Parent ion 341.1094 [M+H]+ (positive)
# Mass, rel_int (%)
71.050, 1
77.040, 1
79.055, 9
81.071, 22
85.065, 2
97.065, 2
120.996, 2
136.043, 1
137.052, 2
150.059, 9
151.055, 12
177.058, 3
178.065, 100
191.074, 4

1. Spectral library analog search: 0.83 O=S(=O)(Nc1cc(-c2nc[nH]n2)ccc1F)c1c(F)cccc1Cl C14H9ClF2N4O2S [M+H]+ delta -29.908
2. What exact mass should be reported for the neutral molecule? 340.1005
3. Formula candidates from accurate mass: C24H17Cl (+0.7 ppm), C14H17FN4O3S (+4.7 ppm), C21H21ClS (-9.2 ppm); 89 CHNOPSFCl formulas within 10 ppm
4. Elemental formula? C14H17FN4O3S
5. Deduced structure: c1(NS(=O)(=O)CC2CCCCO2)ccc(F)c(-c2nc[nH]n2)c1
6. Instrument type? Bruker timsTOF Pro 2
7. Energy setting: 40 eV
